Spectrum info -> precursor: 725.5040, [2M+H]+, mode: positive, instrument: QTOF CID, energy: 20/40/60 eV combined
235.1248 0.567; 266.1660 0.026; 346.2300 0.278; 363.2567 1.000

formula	C20H31FN4O
precursor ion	C40H63F2N8O2+
groups	amide; primary amine; tertiary amine; aniline nitrogen; benzene ring; piperazine; aryl fluoride
smiles	CCN1CCN(c2ccc(C(=O)N(C)C3CCC(N)CC3)cc2F)CC1
